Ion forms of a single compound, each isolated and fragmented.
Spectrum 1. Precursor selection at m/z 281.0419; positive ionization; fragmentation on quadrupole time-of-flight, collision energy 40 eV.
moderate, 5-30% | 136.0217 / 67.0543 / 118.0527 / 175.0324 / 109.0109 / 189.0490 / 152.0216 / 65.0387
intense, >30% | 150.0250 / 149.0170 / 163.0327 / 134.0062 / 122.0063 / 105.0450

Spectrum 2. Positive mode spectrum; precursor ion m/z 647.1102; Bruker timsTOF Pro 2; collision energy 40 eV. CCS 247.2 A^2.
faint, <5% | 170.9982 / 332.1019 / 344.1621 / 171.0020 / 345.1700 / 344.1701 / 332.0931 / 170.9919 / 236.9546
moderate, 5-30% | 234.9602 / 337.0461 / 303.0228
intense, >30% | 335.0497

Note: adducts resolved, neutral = 312.0608 from 281.0419 as [M+H-CH3OH]+, 312.0605 from 647.1102 as [2M+Na]+.
- Proposed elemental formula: C13H16N2O3S2
- MS2 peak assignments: from the [M+H-CH3OH]+ precursor, 150.0250 C7H6N2S+; 149.0170 C7H5N2S+; 136.0217 C7H6NS+; 134.0062 C7H4NS+; 67.0543 C5H7+
- Putative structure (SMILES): COC(CS(=O)(=O)Nc1nsc2ccccc12)C1CC1
